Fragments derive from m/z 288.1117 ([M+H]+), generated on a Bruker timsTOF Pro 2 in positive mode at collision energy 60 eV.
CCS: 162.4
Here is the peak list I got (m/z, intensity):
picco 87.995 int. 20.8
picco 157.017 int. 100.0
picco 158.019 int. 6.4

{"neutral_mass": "287.1037", "precursor_ion": "C12H19ClN3O3+", "fragments": "157.017 C6H6ClN2O+", "formula": "C12H18ClN3O3", "rdbe": "5", "groups": "amide; methoxy; pyrrolidine; pyrazole; aryl chloride", "smiles": "COC1CN(C(=O)c2nn(C)c(C)c2Cl)CC1OC"}
